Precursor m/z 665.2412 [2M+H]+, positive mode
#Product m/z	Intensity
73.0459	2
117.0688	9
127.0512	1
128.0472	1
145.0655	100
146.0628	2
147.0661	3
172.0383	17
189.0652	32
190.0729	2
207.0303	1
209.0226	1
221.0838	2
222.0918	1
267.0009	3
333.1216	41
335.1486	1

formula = C20H16N2O3
smiles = CC(NC(=O)c1c[nH]c(=O)c2ccccc12)c1cc2ccccc2o1
instrument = Bruker timsTOF Pro 2
collision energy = 60 eV
ccs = 241.3
